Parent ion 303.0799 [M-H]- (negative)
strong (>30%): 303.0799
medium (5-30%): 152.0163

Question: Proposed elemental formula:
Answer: C15H16N2O3S
Question: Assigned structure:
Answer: Cc1sc(NC(=O)COc2ccccc2)c(C(N)=O)c1C
Question: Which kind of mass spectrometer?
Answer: Orbitrap ID-X
Question: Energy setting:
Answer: NCE 20
